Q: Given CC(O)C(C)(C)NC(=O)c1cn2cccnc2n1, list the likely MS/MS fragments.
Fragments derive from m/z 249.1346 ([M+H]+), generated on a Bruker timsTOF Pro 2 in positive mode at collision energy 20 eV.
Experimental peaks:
strong (>30%): 146.036 163.062
medium (5-30%): 231.124 249.135
weak (<5%): 86.096 87.081 145.052 164.046
CCS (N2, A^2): 157.8
